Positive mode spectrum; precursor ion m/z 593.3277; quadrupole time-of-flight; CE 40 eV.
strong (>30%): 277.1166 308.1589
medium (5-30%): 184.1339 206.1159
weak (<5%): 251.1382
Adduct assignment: [2M+Na]+. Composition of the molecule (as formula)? C13H23N3O4. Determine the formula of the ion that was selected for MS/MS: C26H46N6NaO8+. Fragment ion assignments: 308.1589 C13H23N3NaO4+, 206.1159 C10H17NNaO2+, 184.1339 C10H18NO2+. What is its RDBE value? 4. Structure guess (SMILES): CCOC(=O)C1CCCN(C(C)C(=O)NC(=O)NC)C1. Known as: ethyl 1-{1-[(methylcarbamoyl)amino]-1-oxopropan-2-yl}piperidine-3-carboxylate.
